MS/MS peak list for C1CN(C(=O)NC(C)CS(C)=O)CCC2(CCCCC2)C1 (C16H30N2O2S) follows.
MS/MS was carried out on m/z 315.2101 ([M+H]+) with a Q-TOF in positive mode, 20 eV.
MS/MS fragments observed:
148.043	38	C5H10NO2S+
168.175	193	C11H22N+
194.154	612	C12H20NO+
251.212	999	C15H27N2O+
297.200	223	C16H29N2OS+
315.210	523	C16H31N2O2S+
